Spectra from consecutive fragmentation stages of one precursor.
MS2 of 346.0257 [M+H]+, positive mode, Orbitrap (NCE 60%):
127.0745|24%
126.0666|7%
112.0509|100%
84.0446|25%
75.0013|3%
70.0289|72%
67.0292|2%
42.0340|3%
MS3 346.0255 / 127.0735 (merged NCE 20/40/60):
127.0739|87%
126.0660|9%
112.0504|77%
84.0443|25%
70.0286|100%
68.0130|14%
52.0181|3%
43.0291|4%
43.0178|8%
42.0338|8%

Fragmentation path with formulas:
C12H13ClN3O5S+, minus C7H4ClO4S gives C5H9N3O+
- What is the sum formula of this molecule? C12H12ClN3O5S
- Any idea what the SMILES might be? COc1cc(NS(=O)(=O)c2ccc(C(=O)O)c(Cl)c2)nn1C
